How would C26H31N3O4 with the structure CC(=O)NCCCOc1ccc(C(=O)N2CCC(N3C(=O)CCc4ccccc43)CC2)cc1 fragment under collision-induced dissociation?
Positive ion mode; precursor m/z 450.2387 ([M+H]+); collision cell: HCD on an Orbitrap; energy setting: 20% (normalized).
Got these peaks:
| m/z | rel. int. | ion |
|---|---|---|
| 100.076 | 100 | C5H10NO+ |
| 220.097 | 13 | C12H14NO3+ |
| 450.239 | 12 | C26H32N3O4+ |
| 213.139 | 5 | C14H17N2+ |
| 238.108 | 3 |  |
